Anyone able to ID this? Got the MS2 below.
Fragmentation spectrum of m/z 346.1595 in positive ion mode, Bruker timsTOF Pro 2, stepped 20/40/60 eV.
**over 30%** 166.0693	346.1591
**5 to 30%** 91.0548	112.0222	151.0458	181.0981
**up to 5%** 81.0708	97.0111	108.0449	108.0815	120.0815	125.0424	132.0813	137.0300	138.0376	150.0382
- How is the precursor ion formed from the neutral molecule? [M+H]+
- Chemical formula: C18H23N3O2S
- Assigned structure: CCN(Cc1nc2c(s1)CC(C)CC2)C(=O)c1cccc(=O)n1C
